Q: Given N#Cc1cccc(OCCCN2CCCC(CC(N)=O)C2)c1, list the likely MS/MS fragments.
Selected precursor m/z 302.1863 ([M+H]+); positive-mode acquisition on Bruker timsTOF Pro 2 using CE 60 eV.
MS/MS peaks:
msms <- data.frame(masses = c(77.039, 79.055, 80.050, 81.070, 82.066, 84.081, 96.082, 102.034, 104.050, 108.081, 110.097, 122.097, 126.092, 132.045, 138.129),
  heights = c(15, 21, 14, 15, 25, 14, 100, 51, 21, 13, 19, 19, 15, 28, 17),
  ion = c("C6H5+", "C6H7+", "C5H6N+", "C6H9+", "C5H8N+", "C5H10N+", "C6H10N+", "C7H4N+", "C7H6N+", "C7H10N+", "C7H12N+", "C8H12N+", "C7H12NO+", "C8H6NO+", "C9H16N+"))
